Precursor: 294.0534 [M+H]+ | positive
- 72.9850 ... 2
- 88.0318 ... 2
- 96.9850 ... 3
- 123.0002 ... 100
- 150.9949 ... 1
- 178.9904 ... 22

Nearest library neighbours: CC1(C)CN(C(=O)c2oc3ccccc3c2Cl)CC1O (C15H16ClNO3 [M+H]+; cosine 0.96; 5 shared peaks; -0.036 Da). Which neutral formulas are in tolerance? C14H12ClNO4 (+2.2 ppm), C7H14F2NO7P (-5.0 ppm), C9H13Cl2N5O2 (+5.1 ppm); 58 CHNOPSFCl formulas within 10 ppm. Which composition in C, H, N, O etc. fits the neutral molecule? C14H12ClNO4. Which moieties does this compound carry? carboxylic acid; amide; benzene ring; pyrrolidine; furan; aryl chloride. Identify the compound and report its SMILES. O=C(O)C1CCN(C(=O)c2cc3cccc(Cl)c3o2)C1. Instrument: Bruker timsTOF Pro 2. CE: 60 eV. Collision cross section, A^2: 163.9.
